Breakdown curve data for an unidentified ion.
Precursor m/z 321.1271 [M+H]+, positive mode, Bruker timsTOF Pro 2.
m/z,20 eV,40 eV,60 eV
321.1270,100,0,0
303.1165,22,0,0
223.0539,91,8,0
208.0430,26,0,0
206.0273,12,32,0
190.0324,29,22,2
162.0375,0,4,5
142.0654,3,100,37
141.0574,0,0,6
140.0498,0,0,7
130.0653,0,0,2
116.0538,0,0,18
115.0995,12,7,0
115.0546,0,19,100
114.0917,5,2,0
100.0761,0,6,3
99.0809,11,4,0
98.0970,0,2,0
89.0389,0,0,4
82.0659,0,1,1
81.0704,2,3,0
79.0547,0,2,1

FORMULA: C16H20N2O3S
SMILES: Cc1cnc2c(S(=O)(=O)NC3CCOC3(C)C)cccc2c1
